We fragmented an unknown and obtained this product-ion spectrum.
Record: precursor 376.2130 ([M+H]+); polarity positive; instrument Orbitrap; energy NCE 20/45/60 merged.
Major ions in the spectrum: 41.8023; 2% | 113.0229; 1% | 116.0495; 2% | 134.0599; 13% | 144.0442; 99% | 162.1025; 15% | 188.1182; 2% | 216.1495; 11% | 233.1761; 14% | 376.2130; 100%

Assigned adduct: [M+H]+. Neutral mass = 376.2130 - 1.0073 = 375.2057 Da.
22 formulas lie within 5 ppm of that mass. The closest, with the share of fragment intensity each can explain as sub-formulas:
C22H25N5O -0.5 ppm, 98%
C14H27ClFN9 -1.3 ppm, 89%
C21H29NO5 +3.1 ppm, 73%
C19H26FN5O2 -3.5 ppm, 98%
C20H30N3O2P -4.9 ppm, 89%
Result: C22H25N5O (-0.5 ppm, RDBE 13). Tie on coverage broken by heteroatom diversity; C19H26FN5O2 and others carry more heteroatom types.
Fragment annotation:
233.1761 C13H21N4+, loss of C9H5NO
216.1495 C13H18N3+, loss of C9H8N2O
162.1025 C9H12N3+, loss of C13H14N2O
144.0442 C9H6NO+, loss of C13H20N4
The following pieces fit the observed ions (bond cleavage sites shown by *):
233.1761 *NC1CCN(c2cc3c(nn2)CCCC3)CC1
216.1495 *C1CCN(c2cc3c(nn2)CCCC3)CC1
144.0442 *C(=O)c1cccc2[nH]ccc12
We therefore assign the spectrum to O=C(NC1CCN(c2cc3c(nn2)CCCC3)CC1)c1cccc2[nH]ccc12, a compound of formula C22H25N5O.
